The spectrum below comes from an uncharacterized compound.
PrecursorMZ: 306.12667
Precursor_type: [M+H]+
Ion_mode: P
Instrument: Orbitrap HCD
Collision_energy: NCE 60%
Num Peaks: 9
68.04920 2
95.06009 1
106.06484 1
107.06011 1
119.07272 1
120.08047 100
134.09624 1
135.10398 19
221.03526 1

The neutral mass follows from [M+H]+ as 306.12667 - 1.0073 = 305.1194 Da.
21 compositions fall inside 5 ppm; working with C15H19N3O2S (-1.3 ppm; RDBE 8).
MS2 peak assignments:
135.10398 C9H13N+, loss of C6H7N2O2S
120.08047 C8H10N+, loss of C7H10N2O2S
Fragment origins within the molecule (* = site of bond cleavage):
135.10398 *Nc1c(C)cccc1CC
Best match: CCc1cccc(C)c1NS(=O)(=O)c1cnc2n1CCC2 [C15H19N3O2S]
